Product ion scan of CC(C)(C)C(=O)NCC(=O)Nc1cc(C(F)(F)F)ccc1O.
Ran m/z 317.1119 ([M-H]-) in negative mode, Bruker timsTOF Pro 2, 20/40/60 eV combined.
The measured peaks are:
109.0098;0.027,116.0137;0.081,136.0202;0.043,146.0045;0.024,156.0265;0.537,166.0110;0.034,176.0331;1.000,186.0175;0.068,299.1022;0.031,317.1122;0.378
